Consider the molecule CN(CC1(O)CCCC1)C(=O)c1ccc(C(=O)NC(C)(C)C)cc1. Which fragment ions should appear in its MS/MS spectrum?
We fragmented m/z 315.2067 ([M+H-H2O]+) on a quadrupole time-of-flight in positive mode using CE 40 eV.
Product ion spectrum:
- 79.054   6.7 (C6H7+)
- 81.070   13.6 (C6H9+)
- 103.018   16.2 (C7H3O+)
- 105.034   4.6 (C7H5O+)
- 120.045   14.2 (C7H6NO+)
- 122.061   7.3 (C7H8NO+)
- 136.076   6.9 (C8H10NO+)
- 148.040   84.0 (C8H6NO2+)
- 162.055   7.6 (C9H8NO2+)
- 179.082   24.7 (C9H11N2O2+)
- 204.102   100.0 (C12H14NO2+)
- 235.144   9.8 (C13H19N2O2+)
Collision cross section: 190.2
